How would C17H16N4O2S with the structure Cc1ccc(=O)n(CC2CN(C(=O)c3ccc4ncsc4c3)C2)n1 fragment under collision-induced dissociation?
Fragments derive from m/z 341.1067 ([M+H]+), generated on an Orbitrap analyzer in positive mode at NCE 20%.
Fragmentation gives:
s >30% at m/z 162.001 [C8H4NOS+], 181.097, 341.106 [C17H17N4O2S+].
m 5-30% at m/z 111.055 [C5H7N2O+], 151.087 [C8H11N2O+], 163.087 [C9H11N2O+], 231.059 [C12H11N2OS+].
